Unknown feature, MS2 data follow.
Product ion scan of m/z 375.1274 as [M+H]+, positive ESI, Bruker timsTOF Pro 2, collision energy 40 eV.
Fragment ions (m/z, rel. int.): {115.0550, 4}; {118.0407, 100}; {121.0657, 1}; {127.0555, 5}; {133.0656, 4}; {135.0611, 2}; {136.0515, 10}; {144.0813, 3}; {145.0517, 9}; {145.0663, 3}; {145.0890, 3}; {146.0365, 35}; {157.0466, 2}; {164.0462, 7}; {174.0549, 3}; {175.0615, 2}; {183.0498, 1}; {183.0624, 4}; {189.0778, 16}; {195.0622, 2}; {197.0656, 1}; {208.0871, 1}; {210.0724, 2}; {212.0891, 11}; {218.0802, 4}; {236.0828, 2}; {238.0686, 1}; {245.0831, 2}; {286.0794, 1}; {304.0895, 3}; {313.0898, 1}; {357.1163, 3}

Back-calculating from [M+H]+, 375.1274 - 1.0073 yields a neutral mass of 374.1201 Da.
Mass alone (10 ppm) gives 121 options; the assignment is C18H16F2N4O3, error +2.9 ppm, RDBE 12.
Interpretation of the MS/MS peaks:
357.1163 C18H15F2N4O2+, loss of water (H2O)
218.0802 C12H12NO3+, loss of C6H5F2N3
212.0891 C11H12F2NO+, loss of C7H5N3O2
183.0624 C10H9F2O+, loss of C8H8N4O2
127.0555 C7H8FO+, loss of C11H9FN4O2
Formula C18H16F2N4O3 - structure O=C(c1ccc2nc[nH]c2n1)N1CCOC(c2ccc(OC(F)F)cc2)C1.
